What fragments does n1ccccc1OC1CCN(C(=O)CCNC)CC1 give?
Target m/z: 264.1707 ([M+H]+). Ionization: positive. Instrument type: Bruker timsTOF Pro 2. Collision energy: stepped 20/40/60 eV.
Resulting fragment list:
tall (> 30 %): 169.134; 84.081; 264.171; 126.092; 96.045
medium (5–30 %): 78.034; 233.129; 138.092; 221.129
short (≤ 5 %): 138.055; 72.045; 179.118; 84.045
